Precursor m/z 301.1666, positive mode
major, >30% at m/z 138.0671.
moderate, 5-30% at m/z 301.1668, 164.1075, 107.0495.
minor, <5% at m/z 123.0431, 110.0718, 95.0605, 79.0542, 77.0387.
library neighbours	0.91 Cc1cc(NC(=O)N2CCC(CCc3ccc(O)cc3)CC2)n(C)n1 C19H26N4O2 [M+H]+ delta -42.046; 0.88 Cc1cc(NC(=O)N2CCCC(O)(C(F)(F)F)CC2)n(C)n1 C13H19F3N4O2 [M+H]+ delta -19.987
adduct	[M+H]+
neutral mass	300.1586
formula	C16H20N4O2
smiles	Cc1cc(NC(=O)N(Cc2cccc(O)c2)C2CC2)n(C)n1
name	1-cyclopropyl-3-(1,3-dimethyl-1H-pyrazol-5-yl)-1-[(3-hydroxyphenyl)methyl]urea
instrument	Bruker timsTOF Pro 2
collision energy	20/40/60 eV combined
ccs	175.6
